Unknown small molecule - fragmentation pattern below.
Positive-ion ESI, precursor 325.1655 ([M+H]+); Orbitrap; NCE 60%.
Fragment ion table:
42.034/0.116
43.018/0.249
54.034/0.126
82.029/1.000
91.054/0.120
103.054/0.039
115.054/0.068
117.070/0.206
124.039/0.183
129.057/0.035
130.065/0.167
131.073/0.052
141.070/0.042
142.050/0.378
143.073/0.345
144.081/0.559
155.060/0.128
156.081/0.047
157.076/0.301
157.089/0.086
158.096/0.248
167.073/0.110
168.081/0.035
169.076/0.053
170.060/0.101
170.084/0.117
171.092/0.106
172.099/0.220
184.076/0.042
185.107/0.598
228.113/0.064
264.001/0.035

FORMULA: C18H20N4O2
SMILES: Cc1noc(C)c1C(=O)NCCc1ccc(-c2cnn(C)c2)cc1
NAME: 3,5-dimethyl-N-{2-[4-(1-methyl-1H-pyrazol-4-yl)phenyl]ethyl}-1,2-oxazole-4-carboxamide
